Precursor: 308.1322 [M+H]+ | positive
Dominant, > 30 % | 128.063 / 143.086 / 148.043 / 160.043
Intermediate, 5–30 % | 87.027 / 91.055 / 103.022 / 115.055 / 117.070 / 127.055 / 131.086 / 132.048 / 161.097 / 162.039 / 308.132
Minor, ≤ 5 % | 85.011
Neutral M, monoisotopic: 307.1242
Molecular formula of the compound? C16H21NO3S
Characteristic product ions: 91.055 = benzyl/tropylium
Anyone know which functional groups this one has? amide, alcohol, thioether, benzene ring
Translate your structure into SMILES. O=C(NCC1CCOC1c1ccccc1)C1(O)CCSC1
MS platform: Bruker timsTOF Pro 2
Energy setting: stepped 20/40/60 eV
Collision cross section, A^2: 172.2
